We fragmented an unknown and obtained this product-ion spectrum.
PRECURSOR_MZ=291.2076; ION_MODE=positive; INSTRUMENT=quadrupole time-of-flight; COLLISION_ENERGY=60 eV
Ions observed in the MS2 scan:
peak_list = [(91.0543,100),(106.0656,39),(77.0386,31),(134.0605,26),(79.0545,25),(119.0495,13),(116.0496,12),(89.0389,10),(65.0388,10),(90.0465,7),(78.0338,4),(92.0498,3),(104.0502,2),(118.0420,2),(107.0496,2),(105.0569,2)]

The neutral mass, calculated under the [M+H]+ assumption, is 291.2076 - 1.0073 = 290.2003 Da.
For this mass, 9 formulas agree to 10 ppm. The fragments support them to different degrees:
C17H26N2O2 +3.1 ppm, 100%
C12H27ClN6 +6.0 ppm, 15%
C10H23FN8O +8.4 ppm, 16%
Selected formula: C17H26N2O2 (error +3.1 ppm, RDBE 6).
Identify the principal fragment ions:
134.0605 C8H8NO+, loss of C9H19NO
106.0656 C7H8N+, loss of C10H19NO2
91.0543 C7H7+, loss of C10H20N2O2; benzyl/tropylium
79.0545 C6H7+, loss of C11H20N2O2
77.0386 C6H5+, loss of C11H22N2O2; phenyl
Substructure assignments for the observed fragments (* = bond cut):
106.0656 *NCc1cccc(*)c1
91.0543 *Cc1cccc(*)c1
79.0545 *c1cccc(*)c1
77.0386 *c1cccc(*)c1
It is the C17H26N2O2 compound drawn as CCC(C)NC(=O)c1cccc(CNC(=O)CC(C)C)c1.
